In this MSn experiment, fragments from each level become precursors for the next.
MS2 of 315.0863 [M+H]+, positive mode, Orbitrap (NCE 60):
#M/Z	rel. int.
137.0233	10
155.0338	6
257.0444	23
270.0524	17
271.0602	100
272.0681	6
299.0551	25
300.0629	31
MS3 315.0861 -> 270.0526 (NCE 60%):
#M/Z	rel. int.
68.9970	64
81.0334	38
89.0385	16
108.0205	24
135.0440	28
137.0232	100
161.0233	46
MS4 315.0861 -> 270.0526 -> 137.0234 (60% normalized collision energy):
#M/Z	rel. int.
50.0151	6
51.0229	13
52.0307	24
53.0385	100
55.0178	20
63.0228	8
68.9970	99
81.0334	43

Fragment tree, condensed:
C17H15O6+ -(C2H5O)-> C15H10O5+
- Formula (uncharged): C17H14O6
- Best-matching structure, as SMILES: o1c(-c2ccc(O)c(O)c2)cc(=O)c2c(OC)cc(OC)cc12
- Any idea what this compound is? 5,7-Dimethoxyluteolin
